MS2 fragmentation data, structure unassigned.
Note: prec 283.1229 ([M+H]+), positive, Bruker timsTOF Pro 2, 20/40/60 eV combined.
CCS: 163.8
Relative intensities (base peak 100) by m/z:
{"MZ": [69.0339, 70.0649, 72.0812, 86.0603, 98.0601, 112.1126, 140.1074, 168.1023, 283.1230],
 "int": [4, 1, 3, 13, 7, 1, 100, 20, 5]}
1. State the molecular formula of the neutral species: C12H18N4O2S
2. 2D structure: Cc1nsc(NC(=O)C(C(C)C)N2CCCC2=O)n1
